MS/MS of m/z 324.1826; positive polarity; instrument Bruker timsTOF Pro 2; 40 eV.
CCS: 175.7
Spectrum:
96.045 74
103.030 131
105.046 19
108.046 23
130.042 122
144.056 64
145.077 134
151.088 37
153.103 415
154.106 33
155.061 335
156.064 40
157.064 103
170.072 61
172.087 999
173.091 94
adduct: [M+H]+
formula: C18H21N5O
smiles: CN(C)Cc1cc(OC2CCN(c3ncccc3C#N)C2)ccn1
name: 2-[3-({2-[(dimethylamino)methyl]pyridin-4-yl}oxy)pyrrolidin-1-yl]pyridine-3-carbonitrile
